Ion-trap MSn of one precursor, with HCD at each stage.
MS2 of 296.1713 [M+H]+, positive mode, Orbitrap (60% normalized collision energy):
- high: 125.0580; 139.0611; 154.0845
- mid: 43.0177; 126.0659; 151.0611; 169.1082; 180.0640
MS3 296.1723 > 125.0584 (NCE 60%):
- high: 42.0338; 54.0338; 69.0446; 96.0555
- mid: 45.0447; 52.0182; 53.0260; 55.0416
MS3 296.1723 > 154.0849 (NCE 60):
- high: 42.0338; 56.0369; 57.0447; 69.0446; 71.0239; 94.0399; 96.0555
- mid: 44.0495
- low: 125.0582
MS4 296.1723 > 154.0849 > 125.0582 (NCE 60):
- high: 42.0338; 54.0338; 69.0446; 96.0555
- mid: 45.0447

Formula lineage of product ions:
C13H22N5O3+ -(C8H15N2O2)-> C5H7N3O+
C13H22N5O3+ -(C7H12NO2)-> C6H10N4O+ -(CH3N)-> C5H7N3O+
1. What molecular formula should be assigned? C13H21N5O3
2. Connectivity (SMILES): COc1ncnc(N(C)C)c1NC(=O)NC1(C)CCOC1
